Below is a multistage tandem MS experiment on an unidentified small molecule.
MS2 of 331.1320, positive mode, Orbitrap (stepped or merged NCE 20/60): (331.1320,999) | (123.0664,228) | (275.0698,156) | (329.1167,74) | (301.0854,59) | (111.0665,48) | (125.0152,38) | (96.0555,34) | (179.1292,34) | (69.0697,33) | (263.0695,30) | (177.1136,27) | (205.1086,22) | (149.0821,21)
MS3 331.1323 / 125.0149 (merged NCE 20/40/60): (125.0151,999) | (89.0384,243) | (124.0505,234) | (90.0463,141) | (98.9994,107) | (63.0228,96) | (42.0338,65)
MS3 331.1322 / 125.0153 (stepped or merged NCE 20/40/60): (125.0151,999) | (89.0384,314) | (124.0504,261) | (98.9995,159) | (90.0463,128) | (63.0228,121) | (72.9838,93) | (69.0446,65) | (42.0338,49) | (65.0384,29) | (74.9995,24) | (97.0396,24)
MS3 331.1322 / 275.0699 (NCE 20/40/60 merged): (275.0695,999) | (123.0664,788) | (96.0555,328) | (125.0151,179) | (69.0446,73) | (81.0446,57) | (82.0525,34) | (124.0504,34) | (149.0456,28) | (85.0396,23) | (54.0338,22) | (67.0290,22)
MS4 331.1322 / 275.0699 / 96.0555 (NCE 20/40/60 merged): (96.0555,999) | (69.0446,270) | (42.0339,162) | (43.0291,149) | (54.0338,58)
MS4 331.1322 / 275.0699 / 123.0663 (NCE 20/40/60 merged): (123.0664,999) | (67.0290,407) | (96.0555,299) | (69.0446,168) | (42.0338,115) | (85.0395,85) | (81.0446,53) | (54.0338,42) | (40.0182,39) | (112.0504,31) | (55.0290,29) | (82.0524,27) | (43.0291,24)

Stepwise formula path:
C17H20ClN4O+, minus C10H14N4O gives C7H6Cl+
C17H20ClN4O+, minus C10H14N4O gives C7H6Cl+
C17H20ClN4O+, minus C4H8 gives C13H12ClN4O+, minus C9H6ClNO gives C4H6N3+
C17H20ClN4O+, minus C4H8 gives C13H12ClN4O+, minus C8H5ClO gives C5H7N4+
Give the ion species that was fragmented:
[M+H]+
Predicted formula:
C17H19ClN4O
Exam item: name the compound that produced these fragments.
2-(4-CHLOROPHENYL)-N-[2-(PIPERIDIN-1-YL)PYRIMIDIN-5-YL]ACETAMIDE
Putative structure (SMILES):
O=C(Cc1ccc(Cl)cc1)Nc1cnc(N2CCCCC2)nc1
